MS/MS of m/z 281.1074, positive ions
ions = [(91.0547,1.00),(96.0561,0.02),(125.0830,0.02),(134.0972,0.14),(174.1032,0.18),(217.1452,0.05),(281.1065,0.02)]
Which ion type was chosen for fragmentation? [M+H]+
Assigned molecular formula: C12H16N4O2S
Top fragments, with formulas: 91.0547 C7H7+
Do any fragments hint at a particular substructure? 91.0547 = benzyl/tropylium
Enter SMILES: c1ccccc1CS(=O)(=O)N(C)Cc1ncnn1C
Title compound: N-methyl-N-[(1-methyl-1H-1,2,4-triazol-5-yl)methyl]-1-phenylmethanesulfonamide
MS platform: Bruker timsTOF Pro 2
Collision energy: stepped 20/40/60 eV
CCS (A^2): 158.0
